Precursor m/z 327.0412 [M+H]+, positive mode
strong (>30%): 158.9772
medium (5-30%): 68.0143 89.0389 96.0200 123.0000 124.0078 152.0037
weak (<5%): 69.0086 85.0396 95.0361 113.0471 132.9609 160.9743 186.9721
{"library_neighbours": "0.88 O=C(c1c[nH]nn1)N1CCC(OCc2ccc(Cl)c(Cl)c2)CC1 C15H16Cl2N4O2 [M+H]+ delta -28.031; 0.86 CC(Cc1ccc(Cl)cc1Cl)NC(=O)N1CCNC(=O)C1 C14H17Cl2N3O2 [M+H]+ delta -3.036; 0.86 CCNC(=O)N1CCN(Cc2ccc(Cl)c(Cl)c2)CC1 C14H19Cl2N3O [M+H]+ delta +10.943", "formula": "C13H12Cl2N4O2", "precursor_ion": "C13H13Cl2N4O2+", "fragments": "158.9772 C7H5Cl2+; 132.9609 C5H3Cl2+; 124.0078 C7H5Cl+; 123.0000 C7H4Cl+; 96.0200 C3H2N3O+; 68.0143 C3H2NO+", "smiles": "CCn1nncc1C(=O)NC1COc2c1ccc(Cl)c2Cl", "instrument": "Bruker timsTOF Pro 2", "collision_energy": "60 eV", "ccs": "177.3"}
